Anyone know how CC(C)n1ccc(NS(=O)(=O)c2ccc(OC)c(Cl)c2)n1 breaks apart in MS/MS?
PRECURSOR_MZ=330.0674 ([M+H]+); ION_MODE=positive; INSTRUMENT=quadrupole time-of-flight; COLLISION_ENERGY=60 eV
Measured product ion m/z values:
77.0382,0.43 C6H5+; 82.0392,0.45 C3H4N3+; 83.0478,1.00; 99.0009,0.08; 110.0706,0.32; 111.0005,0.37; 125.9863,0.59; 126.9946,0.41 C6H4ClO+; 142.0180,0.24; 144.0563,0.19; 172.0488,0.45; 172.0539,0.32; 180.0096,0.29; 186.0694,0.10; 186.0721,0.10; 187.0784,0.12; 188.9759,0.38; 195.0301,0.08; 207.0170,0.15
